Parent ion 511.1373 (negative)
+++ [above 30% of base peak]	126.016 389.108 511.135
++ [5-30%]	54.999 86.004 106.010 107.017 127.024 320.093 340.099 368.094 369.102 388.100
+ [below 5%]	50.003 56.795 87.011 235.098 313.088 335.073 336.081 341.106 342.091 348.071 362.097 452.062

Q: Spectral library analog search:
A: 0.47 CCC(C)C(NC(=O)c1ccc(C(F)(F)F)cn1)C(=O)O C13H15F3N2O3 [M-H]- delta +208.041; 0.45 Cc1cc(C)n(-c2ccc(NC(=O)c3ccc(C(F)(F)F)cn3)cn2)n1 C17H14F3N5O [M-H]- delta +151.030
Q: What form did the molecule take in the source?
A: [M-H]-
Q: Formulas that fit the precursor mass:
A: C24H22F2N6O3S (+0.7 ppm), C14H23F2N10O7P (-2.2 ppm), C20H30F2N2O7S2 (-3.3 ppm), C17H34ClO13P (+3.9 ppm), C13H27F6N4O8P (-4.9 ppm); 258 CHNOPSFCl formulas within 5 ppm
Q: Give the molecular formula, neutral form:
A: C24H22F2N6O3S
Q: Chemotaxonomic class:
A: Carbonyl compounds
Q: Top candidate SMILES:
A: CCN(C)S(=O)(=O)Nc1ccc(F)c(C(=O)c2c[nH]c3ncc(-c4cnc(C5CC5)nc4)cc23)c1F
Q: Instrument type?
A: Orbitrap ID-X, MSn scans merged into one pseudo-MS2
Q: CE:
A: NCE 20/40/45/60 merged
